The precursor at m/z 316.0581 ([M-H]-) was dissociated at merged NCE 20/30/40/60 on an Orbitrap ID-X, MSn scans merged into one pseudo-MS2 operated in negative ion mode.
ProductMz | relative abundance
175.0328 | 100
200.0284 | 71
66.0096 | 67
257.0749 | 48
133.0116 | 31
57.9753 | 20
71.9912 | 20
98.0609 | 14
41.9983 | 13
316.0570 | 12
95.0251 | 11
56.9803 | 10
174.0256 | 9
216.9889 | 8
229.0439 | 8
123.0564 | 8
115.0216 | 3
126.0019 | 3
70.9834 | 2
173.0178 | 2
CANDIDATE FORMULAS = C15H15N3OS2 (-0.9 ppm), C9H18Cl2FN5S (+3.1 ppm), C17H10F3NO2 (-3.1 ppm); 32 CHNOPSFCl formulas within 5 ppm
FORMULA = C15H15N3OS2
SMILES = O=C(NC(=S)Nc1nc(-c2ccccc2)cs1)C1CCC1
